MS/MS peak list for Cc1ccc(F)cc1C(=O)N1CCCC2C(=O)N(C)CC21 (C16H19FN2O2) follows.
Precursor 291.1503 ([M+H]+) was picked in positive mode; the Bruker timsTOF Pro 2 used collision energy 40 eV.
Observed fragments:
137.0407,"100" = C8H6FO+
109.0446,"97" = C7H6F+
110.0523,"6" = C7H7F+
111.0537,"6" = C5H7N2O+
136.0529,"4" = C8H8O2+
Ion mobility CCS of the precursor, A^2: 166.4
